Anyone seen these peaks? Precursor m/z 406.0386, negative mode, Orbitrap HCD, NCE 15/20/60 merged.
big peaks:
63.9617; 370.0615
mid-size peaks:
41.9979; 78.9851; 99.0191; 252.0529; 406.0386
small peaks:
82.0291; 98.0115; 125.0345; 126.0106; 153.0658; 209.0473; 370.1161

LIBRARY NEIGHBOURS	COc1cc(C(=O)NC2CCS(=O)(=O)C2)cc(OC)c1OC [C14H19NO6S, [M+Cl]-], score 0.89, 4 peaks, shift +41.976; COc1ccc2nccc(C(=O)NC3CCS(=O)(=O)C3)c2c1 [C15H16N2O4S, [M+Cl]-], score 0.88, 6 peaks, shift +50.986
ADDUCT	[M+Cl]-
FORMULA	C15H18ClN3O4S
PRECURSOR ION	C15H18Cl2N3O4S-
FRAGMENTS	370.0615 C15H17ClN3O4S-; 252.0529 C11H11ClN3O2-; 78.9851 CH3O2S-; 63.9617 O2S-; 41.9979 CNO-
DIAGNOSTIC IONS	41.9979 = cyanate
SMILES	O=C(CN1CCN(c2cccc(Cl)c2)C1=O)NC1CCS(=O)(=O)C1
